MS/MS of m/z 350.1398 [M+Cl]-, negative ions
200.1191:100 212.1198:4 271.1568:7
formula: C16H21N5O2
precursor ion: C16H21ClN5O2-
fragments: 271.1568 C15H19N4O-, 212.1198 C13H14N3-, 200.1191 C12H14N3-
smiles: NC(=O)NC(=O)CCN1CCC(c2nc3ccccc3[nH]2)CC1
instrument: Bruker timsTOF Pro 2
collision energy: 40 eV
ccs: 180.0
